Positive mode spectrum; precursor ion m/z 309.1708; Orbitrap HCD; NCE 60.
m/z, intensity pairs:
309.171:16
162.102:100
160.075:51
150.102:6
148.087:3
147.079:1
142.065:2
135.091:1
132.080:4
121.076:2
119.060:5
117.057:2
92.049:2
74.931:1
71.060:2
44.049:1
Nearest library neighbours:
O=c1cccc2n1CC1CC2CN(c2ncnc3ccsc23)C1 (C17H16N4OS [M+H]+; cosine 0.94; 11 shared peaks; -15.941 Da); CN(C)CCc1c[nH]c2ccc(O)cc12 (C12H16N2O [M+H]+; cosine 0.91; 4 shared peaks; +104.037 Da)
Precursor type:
[M+H]+
Neutral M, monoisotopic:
308.1637
Formula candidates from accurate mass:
C18H20N4O (-0.6 ppm), C15H29FOS2 (-2.8 ppm), C17H24O5 (+3.7 ppm); 13 CHNOPSFCl formulas within 5 ppm
Which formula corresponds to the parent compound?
C18H20N4O
MS2 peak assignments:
162.102 C9H12N3+, 160.075 C10H10NO+, 150.102 C8H12N3+
Give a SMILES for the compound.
C1C2CC(CN(c3ncnc4c3CCC4)C2)c2cccc(=O)n21
